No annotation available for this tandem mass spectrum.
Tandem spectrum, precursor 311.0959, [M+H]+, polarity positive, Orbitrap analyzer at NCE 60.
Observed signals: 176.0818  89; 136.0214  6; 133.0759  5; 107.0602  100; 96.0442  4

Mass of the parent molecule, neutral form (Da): 310.0888
Annotated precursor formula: C16H15N4OS+
What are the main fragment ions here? 176.0818 C9H10N3O+, 136.0214 C7H6NS+, 107.0602 C6H7N2+
Give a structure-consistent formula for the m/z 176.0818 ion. C9H10N3O+
Loss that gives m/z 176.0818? C7H5NS
Give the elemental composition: C16H14N4OS
How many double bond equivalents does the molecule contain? 12
Annotated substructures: amide; aniline nitrogen; benzene ring; pyridine; thiazole
Which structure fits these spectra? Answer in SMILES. c12ccccc1nc(C(=O)NC1CN(c3ccccn3)C1)s2
Record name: N-[1-(pyridin-2-yl)azetidin-3-yl]-1,3-benzothiazole-2-carboxamide
